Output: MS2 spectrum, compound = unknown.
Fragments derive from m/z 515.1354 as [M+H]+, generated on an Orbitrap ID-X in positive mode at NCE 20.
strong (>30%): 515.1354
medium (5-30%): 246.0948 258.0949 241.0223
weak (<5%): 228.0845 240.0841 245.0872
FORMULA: C25H21F3N4O3S
SMILES: O=C(NCC1(c2nc(-c3ccccc3)cs2)CCOCC1)c1cccc(-c2noc(C(F)(F)F)n2)c1
